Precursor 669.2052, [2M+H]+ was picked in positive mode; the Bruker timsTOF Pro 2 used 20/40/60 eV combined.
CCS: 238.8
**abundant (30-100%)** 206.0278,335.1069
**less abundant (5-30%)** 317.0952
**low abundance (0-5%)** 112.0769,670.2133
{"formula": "C16H18N2O4S", "smiles": "CC1Sc2ccc(C(=O)N3CCCC(C(=O)O)C3)cc2NC1=O"}
